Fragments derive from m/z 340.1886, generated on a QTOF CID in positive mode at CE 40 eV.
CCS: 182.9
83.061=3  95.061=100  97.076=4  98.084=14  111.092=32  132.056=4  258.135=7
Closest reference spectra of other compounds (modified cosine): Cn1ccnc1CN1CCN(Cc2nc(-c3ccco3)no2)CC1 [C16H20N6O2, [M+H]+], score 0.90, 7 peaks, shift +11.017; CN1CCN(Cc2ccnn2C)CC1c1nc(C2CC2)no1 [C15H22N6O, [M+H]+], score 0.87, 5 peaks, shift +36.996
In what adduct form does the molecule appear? [M+H]+
What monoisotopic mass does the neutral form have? 339.1808
Formula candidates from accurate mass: C17H21N7O (+1.7 ppm), C12H21F4N7 (+5.5 ppm), C16H25N3O5 (+5.6 ppm), C21H25NO3 (-6.3 ppm), C19H30ClNS (+7.6 ppm); 34 CHNOPSFCl formulas within 10 ppm
What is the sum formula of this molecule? C17H21N7O
Anyone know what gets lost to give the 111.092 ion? C11H11N5O
Inferred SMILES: Cn1ccnc1CN1CCN(Cc2nc(-c3cccnc3)no2)CC1
Exam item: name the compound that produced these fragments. 1-[(1-methyl-1H-imidazol-2-yl)methyl]-4-{[3-(pyridin-3-yl)-1,2,4-oxadiazol-5-yl]methyl}piperazine
